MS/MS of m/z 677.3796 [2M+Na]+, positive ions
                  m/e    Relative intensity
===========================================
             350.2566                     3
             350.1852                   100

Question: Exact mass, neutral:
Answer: 327.1947
Question: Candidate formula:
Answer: C19H25N3O2
Question: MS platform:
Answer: Bruker timsTOF Pro 2
Question: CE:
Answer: 20 eV
Question: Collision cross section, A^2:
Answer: 264.6
